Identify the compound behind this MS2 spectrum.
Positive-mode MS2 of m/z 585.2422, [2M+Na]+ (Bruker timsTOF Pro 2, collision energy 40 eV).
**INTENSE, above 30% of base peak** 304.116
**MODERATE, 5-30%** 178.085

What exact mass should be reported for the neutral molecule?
281.1263
Ion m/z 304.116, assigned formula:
C14H19NNaO5+
Assigned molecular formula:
C14H19NO5
Anyone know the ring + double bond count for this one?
6
What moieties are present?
carboxylic acid; amide; furan
Q: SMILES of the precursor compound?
O1CCCC1CN(CCC(=O)O)C(=O)c1ccc(C)o1
Structure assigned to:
3-[1-(5-methylfuran-2-yl)-N-[(oxolan-2-yl)methyl]formamido]propanoic acid
